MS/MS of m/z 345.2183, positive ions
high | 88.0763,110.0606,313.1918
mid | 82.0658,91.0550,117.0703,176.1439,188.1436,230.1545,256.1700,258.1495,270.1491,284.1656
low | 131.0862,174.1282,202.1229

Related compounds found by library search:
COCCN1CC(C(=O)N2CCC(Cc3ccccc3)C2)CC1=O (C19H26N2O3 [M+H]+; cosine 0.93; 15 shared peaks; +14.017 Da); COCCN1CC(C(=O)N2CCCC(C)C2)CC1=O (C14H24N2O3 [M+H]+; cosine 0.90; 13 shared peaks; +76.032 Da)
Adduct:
[M+H]+
Neutral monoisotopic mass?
344.2100
Identify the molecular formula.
C20H28N2O3
Any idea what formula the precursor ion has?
C20H29N2O3+
Assign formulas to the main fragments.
313.1918 C19H25N2O2+; 258.1495 C16H20NO2+; 230.1545 C15H20NO+; 110.0606 C6H8NO+; 88.0763 C4H10NO+
Diagnostic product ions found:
91.0550 = benzyl/tropylium
Name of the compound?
4-(4-benzylpiperidine-1-carbonyl)-1-(2-methoxyethyl)pyrrolidin-2-one
Candidate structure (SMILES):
COCCN1CC(C(=O)N2CCC(Cc3ccccc3)CC2)CC1=O
Instrument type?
Bruker timsTOF Pro 2
Which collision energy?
40 eV
Collision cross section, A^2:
190.4
